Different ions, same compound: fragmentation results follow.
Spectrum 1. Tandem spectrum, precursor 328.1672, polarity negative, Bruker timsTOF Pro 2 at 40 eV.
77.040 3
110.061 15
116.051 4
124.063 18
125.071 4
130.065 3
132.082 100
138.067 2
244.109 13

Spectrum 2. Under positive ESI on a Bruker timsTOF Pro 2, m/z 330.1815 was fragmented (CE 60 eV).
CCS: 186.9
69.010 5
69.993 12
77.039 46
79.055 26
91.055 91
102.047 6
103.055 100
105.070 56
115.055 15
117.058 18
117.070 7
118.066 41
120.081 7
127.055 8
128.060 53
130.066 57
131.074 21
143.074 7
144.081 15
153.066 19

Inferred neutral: 329.1745 from 328.1672 as [M-H]-; 329.1742 from 330.1815 as [M+H]+
1. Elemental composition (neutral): C18H23N3O3
2. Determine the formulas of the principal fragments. from the [M+H]+ precursor, 130.066 C9H8N+; 105.070 C8H9+; 103.055 C8H7+; 91.055 C7H7+; 77.039 C6H5+
3. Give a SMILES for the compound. CC1CN(C(=O)Nc2cc(C(C)C)on2)CC(c2ccccc2)O1
